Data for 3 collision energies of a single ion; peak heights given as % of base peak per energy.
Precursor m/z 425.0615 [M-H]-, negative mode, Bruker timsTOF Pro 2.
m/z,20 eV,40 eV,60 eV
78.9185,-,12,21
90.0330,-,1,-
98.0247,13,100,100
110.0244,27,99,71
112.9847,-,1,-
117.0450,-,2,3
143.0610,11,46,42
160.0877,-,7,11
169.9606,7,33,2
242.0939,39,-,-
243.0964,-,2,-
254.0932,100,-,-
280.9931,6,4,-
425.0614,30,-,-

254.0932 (C14H12N3O2-) is most intense at low collision energy but is overtaken by 98.0247 (C4H4NO2-) at high collision energy.
1. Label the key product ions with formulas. 254.0932 C14H12N3O2-, 242.0939 C13H12N3O2-, 169.9606 C6H5BrN-, 160.0877 C9H10N3-, 143.0610 C9H7N2-, 110.0244 C5H4NO2-, 98.0247 C4H4NO2-, 78.9185 Br-
2. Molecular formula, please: C20H19BrN4O2
3. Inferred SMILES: CC(NC(=O)C1CC(=O)N(c2ccccc2Br)C1)c1nc2ccccc2[nH]1
